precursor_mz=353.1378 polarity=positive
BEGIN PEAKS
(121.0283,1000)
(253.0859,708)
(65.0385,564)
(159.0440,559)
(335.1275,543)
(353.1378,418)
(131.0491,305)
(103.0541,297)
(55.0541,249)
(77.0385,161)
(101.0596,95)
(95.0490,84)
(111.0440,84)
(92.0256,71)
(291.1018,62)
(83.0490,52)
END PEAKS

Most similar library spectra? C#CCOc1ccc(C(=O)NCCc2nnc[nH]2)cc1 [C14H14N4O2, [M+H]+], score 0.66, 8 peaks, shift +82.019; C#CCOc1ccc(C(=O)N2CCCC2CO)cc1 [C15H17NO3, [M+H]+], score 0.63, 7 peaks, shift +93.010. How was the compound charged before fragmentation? [M+H]+. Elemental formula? C21H20O5. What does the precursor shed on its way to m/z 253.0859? C5H8O2. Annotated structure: c1(OCC#C)ccc(C(=O)c2ccc(OCCCCC(=O)O)cc2)cc1. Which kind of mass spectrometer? Orbitrap ID-X, MSn scans merged into one pseudo-MS2. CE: NCE 20/30/40/60 merged.
